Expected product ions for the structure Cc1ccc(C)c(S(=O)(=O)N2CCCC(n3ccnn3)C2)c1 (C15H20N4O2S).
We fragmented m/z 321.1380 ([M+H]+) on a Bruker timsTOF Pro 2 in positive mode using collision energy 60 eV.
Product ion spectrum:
strong (>30%): 77.0395 79.0551 103.0552 105.0706
weak (<5%): 82.0658
Collision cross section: 173.6
